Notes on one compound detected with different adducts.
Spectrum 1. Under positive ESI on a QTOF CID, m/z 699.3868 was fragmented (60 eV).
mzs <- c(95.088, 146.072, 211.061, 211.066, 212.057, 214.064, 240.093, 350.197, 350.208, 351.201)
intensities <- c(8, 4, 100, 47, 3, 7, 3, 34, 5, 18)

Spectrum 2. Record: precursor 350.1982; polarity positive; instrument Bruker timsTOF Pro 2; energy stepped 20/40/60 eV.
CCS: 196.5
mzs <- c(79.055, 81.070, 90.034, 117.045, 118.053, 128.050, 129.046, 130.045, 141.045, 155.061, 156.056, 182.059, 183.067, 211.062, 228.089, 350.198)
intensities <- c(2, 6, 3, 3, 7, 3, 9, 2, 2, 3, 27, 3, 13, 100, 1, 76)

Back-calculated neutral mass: 349.1898 from 699.3868 as [2M+H]+, 349.1909 from 350.1982 as [M+H]+.
- Identify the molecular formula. C20H23N5O
- Which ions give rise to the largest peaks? from the [2M+H]+ precursor, 350.197 C20H24N5O+; 211.061 C11H7N4O+
- Structure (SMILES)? N#Cc1cnn(-c2ccc(C(=O)N3CCCC3C3CCCC3)cc2)c1N
- What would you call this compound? 5-amino-1-[4-(2-cyclopentylpyrrolidine-1-carbonyl)phenyl]-1H-pyrazole-4-carbonitrile
